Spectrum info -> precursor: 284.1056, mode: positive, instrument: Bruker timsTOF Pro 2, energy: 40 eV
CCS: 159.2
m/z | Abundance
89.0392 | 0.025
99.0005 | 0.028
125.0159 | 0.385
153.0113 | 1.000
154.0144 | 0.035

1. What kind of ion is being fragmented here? [M+H]+
2. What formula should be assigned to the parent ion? C14H19ClNO3+
3. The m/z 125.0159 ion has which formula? C7H6Cl+
4. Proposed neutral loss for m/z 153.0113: C6H13NO2
5. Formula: C14H18ClNO3
6. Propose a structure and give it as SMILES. Cc1cccc(C(=O)N(CCC(=O)O)C(C)C)c1Cl
